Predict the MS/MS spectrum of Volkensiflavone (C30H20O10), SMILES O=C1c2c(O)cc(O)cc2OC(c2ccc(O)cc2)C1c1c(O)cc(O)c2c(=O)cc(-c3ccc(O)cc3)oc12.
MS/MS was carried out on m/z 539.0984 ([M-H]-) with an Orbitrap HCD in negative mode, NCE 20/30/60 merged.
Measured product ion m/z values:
- > 30 %: 151.0036
- 5–30 %: 57.0345	65.0032	83.0139	107.0139	117.0347	125.0244	267.0290	295.0233	385.0698	387.0852	413.0641
